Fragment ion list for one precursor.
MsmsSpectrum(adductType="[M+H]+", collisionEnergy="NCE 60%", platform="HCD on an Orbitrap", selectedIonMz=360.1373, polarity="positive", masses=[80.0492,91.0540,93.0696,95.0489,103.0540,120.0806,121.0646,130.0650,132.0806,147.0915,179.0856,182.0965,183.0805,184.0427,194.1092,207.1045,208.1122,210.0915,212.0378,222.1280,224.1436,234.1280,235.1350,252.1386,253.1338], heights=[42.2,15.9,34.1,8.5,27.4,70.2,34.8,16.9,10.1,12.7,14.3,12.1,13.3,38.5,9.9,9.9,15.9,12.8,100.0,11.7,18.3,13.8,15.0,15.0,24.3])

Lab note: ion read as [M+H]+, so M = 360.1373 - 1.0073 = 359.1300 Da.
Tolerance 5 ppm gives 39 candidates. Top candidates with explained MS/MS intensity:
C18H21N3O3S -0.9 ppm, 100%
C16H15F2N7O -1.6 ppm, 94%
C20H22ClNO3 +3.3 ppm, 87%
C18H19ClFN5 -3.6 ppm, 93%
C13H16F3N7O2 -4.8 ppm, 100%
Product-ion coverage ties C18H21N3O3S with C13H16F3N7O2; formula assigned as C18H21N3O3S (-0.9 ppm, RDBE 10).
Sub-formulas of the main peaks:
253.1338 C16H17N2O+, loss of C2H5NO2S
212.0378 C9H10NO3S+, loss of C9H12N2
184.0427 C8H10NO2S+, loss of C10H12N2O
183.0805 C13H11O+, loss of C5H11N3O2S
130.0650 C9H8N+, loss of C9H14N2O3S
120.0806 C8H10N+, loss of C10H12N2O3S
103.0540 C8H7+, loss of C10H15N3O3S
91.0540 C7H7+, loss of C11H15N3O3S
80.0492 C5H6N+, loss of C13H16N2O3S
Fragment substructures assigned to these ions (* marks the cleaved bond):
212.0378 *C(=O)c1cc(S(N)(=O)=O)cc(C)c1C
184.0427 *c1cc(S(N)(=O)=O)cc(C)c1C
130.0650 *CCCC(*)c1ccncc1
120.0806 *CCC(*)c1ccncc1
Structure: Cc1cc(S(N)(=O)=O)cc(C(=O)N2CCCC2c2ccncc2)c1C (C18H21N3O3S).
